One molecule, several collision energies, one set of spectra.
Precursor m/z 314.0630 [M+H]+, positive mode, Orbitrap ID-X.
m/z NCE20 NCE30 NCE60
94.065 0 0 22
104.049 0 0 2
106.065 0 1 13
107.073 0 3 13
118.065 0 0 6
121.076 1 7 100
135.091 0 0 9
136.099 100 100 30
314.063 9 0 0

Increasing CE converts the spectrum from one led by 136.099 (C8H12N2+) to one led by 121.076 (C7H9N2+).
Which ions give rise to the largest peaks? 136.099 C8H12N2+, 121.076 C7H9N2+, 107.073 C7H9N+, 106.065 C7H8N+, 94.065 C6H8N+
MolecularFormula: C12H15N3O3S2
What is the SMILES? COc1cc(S(=O)(=O)Nc2ccccc2N(C)C)sn1
